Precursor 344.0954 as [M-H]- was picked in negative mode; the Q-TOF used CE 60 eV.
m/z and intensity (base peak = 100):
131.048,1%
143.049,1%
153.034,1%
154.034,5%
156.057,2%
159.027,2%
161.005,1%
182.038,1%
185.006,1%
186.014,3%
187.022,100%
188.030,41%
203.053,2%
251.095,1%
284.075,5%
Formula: C18H19NO4S
Groups: carboxylic acid, amide, methoxy, benzene ring, pyrrolidine, thiophene
Smiles: COc1ccc(-c2cc(C(=O)N3CCCC3C(=O)O)sc2C)cc1
